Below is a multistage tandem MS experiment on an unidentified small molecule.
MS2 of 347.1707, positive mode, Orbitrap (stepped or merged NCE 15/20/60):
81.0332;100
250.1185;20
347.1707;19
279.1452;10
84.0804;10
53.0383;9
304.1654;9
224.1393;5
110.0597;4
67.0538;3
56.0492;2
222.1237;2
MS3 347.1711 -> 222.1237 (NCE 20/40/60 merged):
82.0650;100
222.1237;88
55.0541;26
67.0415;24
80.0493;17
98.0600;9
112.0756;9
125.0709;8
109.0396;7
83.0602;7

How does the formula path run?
C17H23N4O4+ -(C6H7NO2)-> C11H16N3O2+
How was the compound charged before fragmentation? [M+H]+
Assigned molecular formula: C17H22N4O4
Give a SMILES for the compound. O=C(NCc1ccco1)N1CCCC(OCc2nc(C3CC3)no2)C1
Compound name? 3-[(3-CYCLOPROPYL-1,2,4-OXADIAZOL-5-YL)METHOXY]-N-[(FURAN-2-YL)METHYL]PIPERIDINE-1-CARBOXAMIDE
